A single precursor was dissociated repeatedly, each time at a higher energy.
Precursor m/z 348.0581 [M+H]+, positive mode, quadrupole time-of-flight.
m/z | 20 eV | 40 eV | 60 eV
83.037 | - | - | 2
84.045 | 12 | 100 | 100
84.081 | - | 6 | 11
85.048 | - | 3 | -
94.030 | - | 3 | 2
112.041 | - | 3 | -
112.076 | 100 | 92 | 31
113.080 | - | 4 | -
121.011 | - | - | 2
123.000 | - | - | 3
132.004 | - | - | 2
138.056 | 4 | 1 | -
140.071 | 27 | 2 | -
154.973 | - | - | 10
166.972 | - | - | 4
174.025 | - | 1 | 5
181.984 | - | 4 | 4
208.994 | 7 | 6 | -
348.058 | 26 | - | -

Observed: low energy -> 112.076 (C6H10NO+) base peak; high energy -> 84.045 (C4H6NO+) base peak.
formula: C16H14ClN3O2S
smiles: CCN1CC(c2nc(-c3sc4ccccc4c3Cl)no2)CC1=O
